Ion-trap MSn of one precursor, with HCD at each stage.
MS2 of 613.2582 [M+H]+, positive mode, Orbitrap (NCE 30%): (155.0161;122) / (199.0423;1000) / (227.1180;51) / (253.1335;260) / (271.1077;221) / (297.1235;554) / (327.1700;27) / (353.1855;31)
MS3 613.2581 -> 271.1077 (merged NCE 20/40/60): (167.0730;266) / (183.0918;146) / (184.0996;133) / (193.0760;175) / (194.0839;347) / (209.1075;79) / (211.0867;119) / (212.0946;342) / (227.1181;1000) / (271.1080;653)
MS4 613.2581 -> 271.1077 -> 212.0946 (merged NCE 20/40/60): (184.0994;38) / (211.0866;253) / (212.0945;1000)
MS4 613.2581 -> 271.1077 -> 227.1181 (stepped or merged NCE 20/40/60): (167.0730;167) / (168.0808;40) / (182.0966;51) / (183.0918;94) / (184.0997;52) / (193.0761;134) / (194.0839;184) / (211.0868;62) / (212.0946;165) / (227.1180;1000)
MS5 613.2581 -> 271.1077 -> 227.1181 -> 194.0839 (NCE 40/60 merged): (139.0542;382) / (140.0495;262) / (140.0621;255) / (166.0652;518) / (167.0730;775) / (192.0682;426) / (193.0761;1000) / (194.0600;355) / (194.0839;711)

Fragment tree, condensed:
C32H41N2O8S+ -(C17H26O5S)-> C15H15N2O3+ -(CO2)-> C14H15N2O+ -(CH5O)-> C13H10N2+
Question: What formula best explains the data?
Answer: C32H40N2O8S
Question: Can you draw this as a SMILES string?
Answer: Cc1ccc(S(=O)(=O)OCCOCCOCCOc2ccc(C=Cc3ccc(N(C)C(=O)OC(C)(C)C)cc3)cn2)cc1
